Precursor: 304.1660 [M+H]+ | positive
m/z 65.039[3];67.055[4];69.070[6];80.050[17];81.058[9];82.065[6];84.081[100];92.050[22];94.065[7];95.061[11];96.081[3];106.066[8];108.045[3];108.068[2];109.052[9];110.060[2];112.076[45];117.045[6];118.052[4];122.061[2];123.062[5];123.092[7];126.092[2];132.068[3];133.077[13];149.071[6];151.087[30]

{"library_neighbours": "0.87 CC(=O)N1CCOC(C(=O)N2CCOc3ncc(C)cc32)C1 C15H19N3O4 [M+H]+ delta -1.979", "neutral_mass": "303.1583", "candidate_formulas": "C16H21N3O3 (+1.4 ppm), C9H18FN9O2 (+6.5 ppm), C16H21F4N (-7.6 ppm); 20 CHNOPSFCl formulas within 10 ppm", "formula": "C16H21N3O3", "diagnostic_ions": "84.081 = tetrahydropyridinium (piperidine type)", "smiles": "CC(=O)N1CCCC(C(=O)N2CCOc3nc(C)ccc32)C1", "instrument": "Bruker timsTOF Pro 2", "collision_energy": "60 eV", "ccs": "166.3"}
